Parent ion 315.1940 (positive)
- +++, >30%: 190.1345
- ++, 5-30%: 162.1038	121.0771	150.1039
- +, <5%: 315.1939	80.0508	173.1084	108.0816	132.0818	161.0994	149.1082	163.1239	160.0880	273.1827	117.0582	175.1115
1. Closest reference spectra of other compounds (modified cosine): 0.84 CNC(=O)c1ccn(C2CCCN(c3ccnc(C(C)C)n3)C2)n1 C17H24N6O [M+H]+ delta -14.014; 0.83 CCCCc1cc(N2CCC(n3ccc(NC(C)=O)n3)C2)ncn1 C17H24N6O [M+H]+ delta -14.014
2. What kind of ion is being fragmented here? [M+H]+
3. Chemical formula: C16H22N6O
4. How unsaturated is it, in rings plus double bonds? 9
5. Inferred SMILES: CC(=O)Nc1ccn(C2CCN(c3nc(C)nc(C)c3C)C2)n1
6. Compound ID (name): N-{1-[1-(2,5,6-trimethylpyrimidin-4-yl)pyrrolidin-3-yl]-1H-pyrazol-3-yl}acetamide
7. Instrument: Bruker timsTOF Pro 2
8. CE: 40 eV
9. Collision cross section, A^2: 167.4
